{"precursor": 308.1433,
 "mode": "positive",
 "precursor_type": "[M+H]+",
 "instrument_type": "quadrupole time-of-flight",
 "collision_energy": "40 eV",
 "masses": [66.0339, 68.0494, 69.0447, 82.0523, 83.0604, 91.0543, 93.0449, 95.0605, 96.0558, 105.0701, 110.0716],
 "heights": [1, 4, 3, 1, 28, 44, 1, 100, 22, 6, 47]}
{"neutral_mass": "307.1354", "precursor_ion": "C15H22N3O2S+", "fragments": "110.0716 C5H8N3+; 96.0558 C4H6N3+; 95.0605 C5H7N2+; 83.0604 C4H7N2+; 69.0447 C3H5N2+", "formula": "C15H21N3O2S", "smiles": "Cn1cc(CNS(=O)(=O)c2ccccc2C(C)(C)C)cn1"}
